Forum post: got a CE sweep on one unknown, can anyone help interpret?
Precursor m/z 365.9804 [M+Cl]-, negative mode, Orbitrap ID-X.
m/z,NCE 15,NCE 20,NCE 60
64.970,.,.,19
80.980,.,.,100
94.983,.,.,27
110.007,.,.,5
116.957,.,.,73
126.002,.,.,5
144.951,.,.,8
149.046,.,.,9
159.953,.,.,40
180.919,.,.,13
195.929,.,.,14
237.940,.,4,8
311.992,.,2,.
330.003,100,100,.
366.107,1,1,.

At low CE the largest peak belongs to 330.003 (C13H13ClNO3S2-); by high CE, 80.980 (C4HS-) is largest.
Question: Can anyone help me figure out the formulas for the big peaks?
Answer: 330.003 C13H13ClNO3S2-; 195.929 C4H3ClNO2S2-; 180.919 C4H2ClO2S2-; 159.953 C4H2NO2S2-; 116.957 C4H2ClS-; 80.980 C4HS-; 64.970 HO2S-
Question: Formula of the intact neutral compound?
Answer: C13H14ClNO3S2
Question: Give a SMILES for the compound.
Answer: O=S(=O)(NCC(O)Cc1ccccc1)c1ccc(Cl)s1
